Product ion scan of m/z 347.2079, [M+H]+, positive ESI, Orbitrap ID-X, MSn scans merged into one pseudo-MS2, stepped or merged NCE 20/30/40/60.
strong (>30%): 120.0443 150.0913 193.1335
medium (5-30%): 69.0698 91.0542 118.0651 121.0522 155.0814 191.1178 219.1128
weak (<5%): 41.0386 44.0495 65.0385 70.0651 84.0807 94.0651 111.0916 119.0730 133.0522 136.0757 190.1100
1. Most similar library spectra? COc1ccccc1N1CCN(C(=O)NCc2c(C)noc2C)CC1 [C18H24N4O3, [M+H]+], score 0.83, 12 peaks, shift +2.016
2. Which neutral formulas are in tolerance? C18H26N4O3 (+0.4 ppm), C16H28F2N4S (+1.0 ppm), C14H30F3N2O2P (+2.7 ppm), C16H31N2O4P (-4.4 ppm); 17 CHNOPSFCl formulas within 5 ppm
3. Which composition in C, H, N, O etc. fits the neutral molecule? C18H26N4O3
4. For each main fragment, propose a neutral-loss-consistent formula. 193.1335 C11H17N2O+, 150.0913 C9H12NO+, 120.0443 C7H6NO+
5. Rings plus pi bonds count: 8
6. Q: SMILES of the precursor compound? COc1ccccc1N1CCN(C(=O)NC2CCCCNC2=O)CC1
